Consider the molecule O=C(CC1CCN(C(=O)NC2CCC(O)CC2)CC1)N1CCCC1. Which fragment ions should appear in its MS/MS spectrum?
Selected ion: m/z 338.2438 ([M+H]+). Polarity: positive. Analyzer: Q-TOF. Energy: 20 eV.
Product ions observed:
72.082(0.03), 98.061(0.03), 126.092(0.16), 180.138(0.02), 197.166(0.50), 223.144(1.00), 338.244(0.57)
